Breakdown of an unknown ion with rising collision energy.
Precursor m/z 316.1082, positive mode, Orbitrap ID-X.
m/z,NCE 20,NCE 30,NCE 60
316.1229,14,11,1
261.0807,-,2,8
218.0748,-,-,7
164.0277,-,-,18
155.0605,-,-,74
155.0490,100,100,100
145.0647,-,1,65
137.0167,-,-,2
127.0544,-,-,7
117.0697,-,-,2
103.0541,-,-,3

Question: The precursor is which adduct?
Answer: [M+H]+
Question: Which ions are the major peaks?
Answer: 155.0490 C11H7O+
Question: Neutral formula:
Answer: C19H13N3O2
Question: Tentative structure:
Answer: O=C(Nc1nnc(-c2ccccc2)o1)c1ccc2ccccc2c1
